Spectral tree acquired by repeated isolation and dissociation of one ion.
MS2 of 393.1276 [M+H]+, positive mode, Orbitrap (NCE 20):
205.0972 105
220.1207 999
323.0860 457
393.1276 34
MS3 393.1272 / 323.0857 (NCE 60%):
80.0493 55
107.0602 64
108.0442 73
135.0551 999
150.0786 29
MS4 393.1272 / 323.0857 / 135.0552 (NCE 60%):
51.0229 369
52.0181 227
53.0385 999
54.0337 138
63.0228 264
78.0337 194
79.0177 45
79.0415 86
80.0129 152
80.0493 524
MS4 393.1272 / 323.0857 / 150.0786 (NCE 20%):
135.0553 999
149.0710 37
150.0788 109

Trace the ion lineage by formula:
C19H22FN2O4S+, minus C4H6O gives C15H16FN2O3S+, minus C8H9FO2S gives C7H7N2O+
C19H22FN2O4S+, minus C4H6O gives C15H16FN2O3S+, minus C7H6FO2S gives C8H10N2O+
1. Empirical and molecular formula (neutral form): C19H21FN2O4S
2. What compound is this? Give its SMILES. Cc1cc(F)ccc1S(=O)(=O)Nc1ccc2c(c1)N(C)C(=O)C(C)(C)CO2
